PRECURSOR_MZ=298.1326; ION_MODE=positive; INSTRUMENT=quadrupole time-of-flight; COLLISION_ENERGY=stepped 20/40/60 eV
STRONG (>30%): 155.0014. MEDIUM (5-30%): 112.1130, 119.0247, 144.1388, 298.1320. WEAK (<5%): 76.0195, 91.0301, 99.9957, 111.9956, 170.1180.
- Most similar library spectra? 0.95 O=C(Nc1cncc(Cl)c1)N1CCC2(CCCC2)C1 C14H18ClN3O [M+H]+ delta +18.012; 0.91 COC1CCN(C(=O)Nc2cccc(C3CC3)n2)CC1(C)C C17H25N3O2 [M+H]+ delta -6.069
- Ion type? [M+H]+
- Monoisotopic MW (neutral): 297.1244
- What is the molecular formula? C14H20ClN3O2
- Peak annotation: 155.0014 C6H4ClN2O+; 144.1388 C8H18NO+; 119.0247 C6H3N2O+
- Functional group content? methoxy, urea, pyridine, piperidine, aryl chloride
- SMILES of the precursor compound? COCC1(C)CCN(C(=O)Nc2cncc(Cl)c2)CC1
